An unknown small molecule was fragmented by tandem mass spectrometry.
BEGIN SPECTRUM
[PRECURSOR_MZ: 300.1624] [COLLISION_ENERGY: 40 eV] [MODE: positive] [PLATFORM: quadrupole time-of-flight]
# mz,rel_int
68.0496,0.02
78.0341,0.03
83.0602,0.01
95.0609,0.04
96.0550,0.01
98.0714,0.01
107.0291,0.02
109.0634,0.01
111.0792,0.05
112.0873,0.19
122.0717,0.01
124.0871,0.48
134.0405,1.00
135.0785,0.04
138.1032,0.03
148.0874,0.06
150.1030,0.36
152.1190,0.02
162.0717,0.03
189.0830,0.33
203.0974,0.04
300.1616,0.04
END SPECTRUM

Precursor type [M+H]+; M(neutral) = 300.1624 - 1.0073 = 299.1551 Da.
A 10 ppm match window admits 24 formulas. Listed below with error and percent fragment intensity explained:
C15H25NO3S -1.3 ppm, 68%
C16H18FN5 +1.7 ppm, 100%
C13H19F2N5O -2.1 ppm, 87%
C13H22FN5S -9.6 ppm, 87%
C16H18FN5 accounts for the largest share of fragment intensity and is selected (+1.7 ppm, RDBE 10).
What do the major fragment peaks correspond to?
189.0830 C11H10FN2+, loss of C5H9N3
150.1030 C8H12N3+, loss of C8H7FN2
148.0874 C8H10N3+, loss of C8H9FN2
135.0785 C7H9N3+, loss of C9H10FN2
134.0405 C8H5FN+, loss of C8H14N4
124.0871 C6H10N3+, loss of C10H9FN2
112.0873 C5H10N3+, loss of C11H9FN2
111.0792 C5H9N3+, loss of C11H10FN2
95.0609 C5H7N2+, loss of C11H12FN3
Possible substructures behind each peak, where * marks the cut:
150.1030 *C1CCc2nc(CC)nn2C1
148.0874 *C1CCc2nc(CC)nn2C1
135.0785 *Cc1nc2n(n1)CC(*)CC2
134.0405 *Cc1ccc(C#N)cc1F
Output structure c1(CNC2CCc3nc(CC)nn3C2)ccc(C#N)cc1F, formula C16H18FN5.
